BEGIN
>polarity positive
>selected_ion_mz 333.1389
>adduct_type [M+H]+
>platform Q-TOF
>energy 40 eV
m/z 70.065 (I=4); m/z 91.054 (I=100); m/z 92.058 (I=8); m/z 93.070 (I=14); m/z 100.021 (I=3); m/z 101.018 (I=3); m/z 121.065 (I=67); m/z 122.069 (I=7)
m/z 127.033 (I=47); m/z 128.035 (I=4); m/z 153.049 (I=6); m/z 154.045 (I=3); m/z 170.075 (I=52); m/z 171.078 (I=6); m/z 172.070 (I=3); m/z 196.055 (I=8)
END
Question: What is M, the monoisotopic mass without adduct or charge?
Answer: 332.1307
Question: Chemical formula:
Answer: C16H20N4O2S
Question: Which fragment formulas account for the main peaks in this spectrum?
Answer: 170.075 C7H12N3S+; 121.065 C8H9O+; 91.054 C7H7+
Question: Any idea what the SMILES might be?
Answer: COc1ccccc1CNC(=O)N1CCN(c2nccs2)CC1
Question: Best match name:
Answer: N-[(2-methoxyphenyl)methyl]-4-(1,3-thiazol-2-yl)piperazine-1-carboxamide
